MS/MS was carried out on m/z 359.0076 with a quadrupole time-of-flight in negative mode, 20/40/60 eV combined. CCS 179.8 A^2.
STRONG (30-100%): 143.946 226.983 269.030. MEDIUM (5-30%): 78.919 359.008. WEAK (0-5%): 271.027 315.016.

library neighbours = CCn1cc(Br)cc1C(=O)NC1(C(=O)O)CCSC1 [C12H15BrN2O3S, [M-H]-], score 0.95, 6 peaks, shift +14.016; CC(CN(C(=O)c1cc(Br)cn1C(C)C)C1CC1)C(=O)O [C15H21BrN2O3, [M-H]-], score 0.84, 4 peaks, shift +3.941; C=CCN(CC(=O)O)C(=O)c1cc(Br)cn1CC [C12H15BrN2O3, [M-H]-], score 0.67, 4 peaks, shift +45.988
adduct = [M-H]-
formula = C13H17BrN2O3S
fragments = 315.016 C12H16BrN2OS-, 269.030 C11H14BrN2O-, 226.983 C8H8BrN2O-, 143.946 C4H3BrN-, 78.919 Br-
diagnostic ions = 78.919 = bromide
rdbe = 6
smiles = CC(C)n1cc(Br)cc1C(=O)NC1(C(=O)O)CCSC1
